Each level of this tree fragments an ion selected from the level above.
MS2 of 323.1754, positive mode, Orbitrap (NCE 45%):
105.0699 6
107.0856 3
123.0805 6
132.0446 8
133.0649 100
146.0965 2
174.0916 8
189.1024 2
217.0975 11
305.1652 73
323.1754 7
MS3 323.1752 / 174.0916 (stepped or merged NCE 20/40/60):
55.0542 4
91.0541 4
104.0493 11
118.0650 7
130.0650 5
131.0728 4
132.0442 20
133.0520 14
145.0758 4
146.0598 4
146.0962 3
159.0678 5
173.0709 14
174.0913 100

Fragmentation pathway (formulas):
C20H23N2O2+, minus C9H11NO gives C11H12NO+
Adduct	[M+H]+
Formula	C20H22N2O2
Smiles	Cc1cc(C)cc(C(=O)Nc2cccc(N3CCCCC3=O)c2)c1
Name	3,5-dimethyl-N-[3-(2-oxopiperidin-1-yl)phenyl]benzamide
